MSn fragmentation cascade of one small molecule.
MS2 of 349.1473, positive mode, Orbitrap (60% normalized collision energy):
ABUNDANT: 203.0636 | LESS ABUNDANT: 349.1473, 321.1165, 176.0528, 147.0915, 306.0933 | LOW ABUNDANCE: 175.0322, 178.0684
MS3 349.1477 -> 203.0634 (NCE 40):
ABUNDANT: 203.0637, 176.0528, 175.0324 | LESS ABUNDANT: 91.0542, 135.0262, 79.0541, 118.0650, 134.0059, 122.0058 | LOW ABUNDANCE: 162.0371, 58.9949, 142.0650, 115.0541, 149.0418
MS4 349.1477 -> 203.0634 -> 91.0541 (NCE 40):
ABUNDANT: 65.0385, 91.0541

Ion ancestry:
C20H21N4S+ -(C9H10N2)-> C11H11N2S+
Adduct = [M+H]+
Formula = C20H20N4S
Smiles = Cc1nc(-n2cnc3cc(C)c(C)cc32)c2c3c(sc2n1)CCCC3
Name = 4-(5,6-dimethyl-1H-benzimidazol-1-yl)-2-methyl-5,6,7,8-tetrahydro[1]benzothieno[2,3-d]pyrimidine
